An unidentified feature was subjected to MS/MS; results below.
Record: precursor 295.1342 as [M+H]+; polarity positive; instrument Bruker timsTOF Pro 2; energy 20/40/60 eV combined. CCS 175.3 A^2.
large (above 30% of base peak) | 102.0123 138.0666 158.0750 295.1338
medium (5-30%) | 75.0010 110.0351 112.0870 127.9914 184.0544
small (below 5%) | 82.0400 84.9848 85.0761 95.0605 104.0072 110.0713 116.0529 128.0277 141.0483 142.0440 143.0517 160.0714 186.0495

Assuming [M+H]+, subtracting the adduct gives 295.1342 - 1.0073 = 294.1269 Da for the neutral.
Of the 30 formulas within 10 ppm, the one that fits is C12H18N6OS (+2.2 ppm, RDBE 7).
Top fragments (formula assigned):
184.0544 C7H10N3OS+, loss of C5H9N3
158.0750 C6H12N3S+, loss of C6H7N3O
138.0666 C6H8N3O+, loss of C6H11N3S
127.9914 C3H2N3OS+, loss of C9H17N3
112.0870 C5H10N3+, loss of C7H9N3OS
110.0351 C4H4N3O+, loss of C8H15N3S
102.0123 C2H4N3S+, loss of C10H15N3O
Substructures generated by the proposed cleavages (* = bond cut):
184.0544 *C(=O)Nc1nnc(C(C)(C)C)s1
158.0750 *Nc1nnc(C(C)(C)C)s1
138.0666 *C(=O)Nc1cnn(CC)c1
127.9914 *C(=O)Nc1nnc(*)s1
Compound: CCn1cc(NC(=O)Nc2nnc(C(C)(C)C)s2)cn1; Formula: C12H18N6OS
